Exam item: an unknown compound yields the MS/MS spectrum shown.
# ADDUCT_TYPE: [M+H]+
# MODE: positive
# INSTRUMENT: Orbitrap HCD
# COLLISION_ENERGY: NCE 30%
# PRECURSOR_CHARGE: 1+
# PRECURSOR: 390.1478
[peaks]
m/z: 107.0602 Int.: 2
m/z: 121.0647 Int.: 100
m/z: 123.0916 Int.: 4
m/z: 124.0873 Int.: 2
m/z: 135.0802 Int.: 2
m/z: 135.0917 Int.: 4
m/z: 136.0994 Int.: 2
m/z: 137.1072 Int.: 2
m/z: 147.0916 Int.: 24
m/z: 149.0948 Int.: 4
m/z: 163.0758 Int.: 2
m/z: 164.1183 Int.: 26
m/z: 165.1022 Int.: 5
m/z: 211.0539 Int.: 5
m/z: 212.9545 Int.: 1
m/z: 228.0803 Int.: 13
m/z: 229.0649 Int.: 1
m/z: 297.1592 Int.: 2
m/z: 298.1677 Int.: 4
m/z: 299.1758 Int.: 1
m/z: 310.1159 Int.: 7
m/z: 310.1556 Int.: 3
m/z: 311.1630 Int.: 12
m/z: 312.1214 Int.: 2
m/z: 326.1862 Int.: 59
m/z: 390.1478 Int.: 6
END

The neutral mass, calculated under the [M+H]+ assumption, is 390.1478 - 1.0073 = 389.1405 Da.
56 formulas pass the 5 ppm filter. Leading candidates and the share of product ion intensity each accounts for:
C19H23N3O4S -1.0 ppm, 93%
C14H24ClN7O2S +1.2 ppm, 89%
C10H25FN7O4PS -1.3 ppm, 86%
C12H23N9O2S2 -2.8 ppm, 95%
In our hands C19H23N3O4S and C12H23N9O2S2 covered the product ions equally; we went with C19H23N3O4S (-1.0 ppm, RDBE 10).
What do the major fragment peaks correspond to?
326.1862 C19H24N3O2+, loss of sulfur dioxide (O2S)
311.1630 C18H21N3O2+, loss of CH3O2S
310.1556 C18H20N3O2+, loss of CH4O2S
298.1677 C18H22N2O2+, loss of CH2NO2S
228.0803 C9H14N3O2S+, loss of C10H10O2
164.1183 C9H14N3+, loss of C10H10O4S
147.0916 C9H11N2+, loss of C10H13NO4S
135.0917 C8H11N2+, loss of C11H13NO4S
121.0647 C8H9O+, loss of C11H15N3O3S; methoxybenzyl
Parts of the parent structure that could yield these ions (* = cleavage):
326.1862 *N(C)c1cc(C)c(NC(=O)CCc2ccc(OC)cc2)cc1N(*)C
228.0803 *Nc1cc2c(cc1C)N(C)S(=O)(=O)N2C
121.0647 *Cc1ccc(OC)cc1
We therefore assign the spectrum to COc1ccc(CCC(=O)Nc2cc3c(cc2C)N(C)S(=O)(=O)N3C)cc1, a compound of formula C19H23N3O4S.
